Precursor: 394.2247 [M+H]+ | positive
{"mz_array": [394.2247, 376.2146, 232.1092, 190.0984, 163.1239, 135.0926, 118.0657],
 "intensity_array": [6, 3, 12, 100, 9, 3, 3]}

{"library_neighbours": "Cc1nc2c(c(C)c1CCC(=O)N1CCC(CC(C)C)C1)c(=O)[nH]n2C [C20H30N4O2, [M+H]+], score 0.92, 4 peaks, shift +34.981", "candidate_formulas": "C20H32N3O3P (-1.8 ppm), C22H27N5O2 (+2.4 ppm), C18H33ClFN3O3 (-5.1 ppm), C19H31N5O2S (-6.2 ppm), C19H28F5N3 (-7.4 ppm); 45 CHNOPSFCl formulas within 10 ppm", "formula": "C22H27N5O2", "fragments": "232.1092 C12H14N3O2+, 190.0984 C10H12N3O+, 163.1239 C10H15N2+, 135.0926 C8H11N2+, 118.0657 C8H8N+", "smiles": "Cc1nc2c(c(C)c1CCC(=O)N1CCC(Nc3ccccc3)C1)c(=O)[nH]n2C", "name": "1,4,6-trimethyl-5-{3-oxo-3-[3-(phenylamino)pyrrolidin-1-yl]propyl}-1H,2H,3H-pyrazolo[3,4-b]pyridin-3-one", "instrument": "Bruker timsTOF Pro 2", "collision_energy": "40 eV", "ccs": "188.4"}
